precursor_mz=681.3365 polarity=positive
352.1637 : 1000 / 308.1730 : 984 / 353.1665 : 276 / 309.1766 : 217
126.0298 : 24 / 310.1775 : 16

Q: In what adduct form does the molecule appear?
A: [2M+Na]+
Q: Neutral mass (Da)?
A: 329.1739
Q: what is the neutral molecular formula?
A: C18H23N3O3
Q: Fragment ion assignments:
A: 352.1637 C18H23N3NaO3+, 308.1730 C17H23N3NaO+
Q: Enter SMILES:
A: CC1CCCC(NC(=O)COc2nnc(-c3ccccc3)o2)C1C
Q: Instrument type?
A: Bruker timsTOF Pro 2
Q: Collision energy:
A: 60 eV
Q: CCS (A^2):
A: 270.9
